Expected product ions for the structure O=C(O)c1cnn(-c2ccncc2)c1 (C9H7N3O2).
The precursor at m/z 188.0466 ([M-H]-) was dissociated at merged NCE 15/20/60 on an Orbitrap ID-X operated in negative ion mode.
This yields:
	mz 144.0570 intens 100 <C8H6N3->
	mz 93.0453 intens 73
	mz 117.0460 intens 25
	mz 188.0471 intens 9 <C9H6N3O2->
